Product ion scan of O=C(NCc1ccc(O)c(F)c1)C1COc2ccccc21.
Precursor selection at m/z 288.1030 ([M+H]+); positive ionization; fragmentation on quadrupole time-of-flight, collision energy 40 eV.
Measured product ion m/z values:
{125.041 : 999 = C7H6FO+ / 119.050 : 250 / 91.055 : 116 = C7H7+ / 77.039 : 84 = C6H5+ / 105.034 : 81}
CCS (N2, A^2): 166.0
